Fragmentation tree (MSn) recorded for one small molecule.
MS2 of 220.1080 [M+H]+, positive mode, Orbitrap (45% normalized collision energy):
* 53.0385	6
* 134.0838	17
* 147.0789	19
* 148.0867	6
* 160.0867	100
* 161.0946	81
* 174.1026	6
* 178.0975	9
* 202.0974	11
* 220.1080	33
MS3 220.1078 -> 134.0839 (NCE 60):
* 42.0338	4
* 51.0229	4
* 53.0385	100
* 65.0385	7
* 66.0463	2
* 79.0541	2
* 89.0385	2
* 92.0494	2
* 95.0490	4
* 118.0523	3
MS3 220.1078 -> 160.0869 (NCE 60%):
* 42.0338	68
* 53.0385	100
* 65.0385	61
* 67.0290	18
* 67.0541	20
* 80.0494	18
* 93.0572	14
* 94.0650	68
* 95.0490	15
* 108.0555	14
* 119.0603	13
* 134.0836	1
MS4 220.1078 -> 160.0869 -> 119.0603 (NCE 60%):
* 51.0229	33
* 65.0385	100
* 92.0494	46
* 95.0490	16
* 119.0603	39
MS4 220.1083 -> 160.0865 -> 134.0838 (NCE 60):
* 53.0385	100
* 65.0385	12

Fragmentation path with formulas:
C11H14N3O2+ -(C2H4O2)-> C9H10N3+ -(C2H3N)-> C7H7N2+
C11H14N3O2+ -(C2H4O2)-> C9H10N3+ -(CN)-> C8H10N2+
Empirical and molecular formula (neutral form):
C11H13N3O2
Give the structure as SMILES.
Cc1nc2ccnn2c(C)c1CCC(=O)O
